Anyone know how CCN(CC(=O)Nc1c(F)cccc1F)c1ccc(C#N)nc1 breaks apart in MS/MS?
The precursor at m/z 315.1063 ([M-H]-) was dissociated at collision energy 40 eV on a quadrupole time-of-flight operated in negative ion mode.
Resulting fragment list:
strong (>30%): 136.0204 [C7H3FNO-] 266.0605 [C14H7FN4O-] 163.0312 [C8H4FN2O-] 116.0147 [C7H2NO-]
medium (5-30%): 103.0300 [C6H3N2-] 142.0403 [C8H4N3-] 128.0320 [C6H4F2N-] 246.0539 [C14H6N4O-] 265.0538 [C14H6FN4O-] 157.0287 [C8H3N3O-] 74.0030 [C5N-] 146.0721 [C8H8N3-]
